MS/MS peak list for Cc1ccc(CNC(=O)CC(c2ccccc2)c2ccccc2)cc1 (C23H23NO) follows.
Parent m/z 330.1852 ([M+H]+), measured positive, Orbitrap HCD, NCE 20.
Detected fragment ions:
105.0696 <100> [C8H9+] 106.0649 <2> [C7H8N+] 167.0854 <43> [C13H11+]
209.0962 <10> [C15H13O+] 330.1854 <44> [C23H24NO+]
